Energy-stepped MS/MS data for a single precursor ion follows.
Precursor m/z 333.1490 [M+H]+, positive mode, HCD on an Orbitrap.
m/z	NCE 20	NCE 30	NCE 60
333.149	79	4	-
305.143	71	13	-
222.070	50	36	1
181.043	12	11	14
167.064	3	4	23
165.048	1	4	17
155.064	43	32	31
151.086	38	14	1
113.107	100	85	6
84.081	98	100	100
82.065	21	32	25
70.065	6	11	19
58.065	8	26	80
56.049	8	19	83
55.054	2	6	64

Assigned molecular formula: C15H20N6OS. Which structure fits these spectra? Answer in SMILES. O=C(Nc1nc2c(s1)CCCC2)c1cn(C2CCNCC2)nn1.
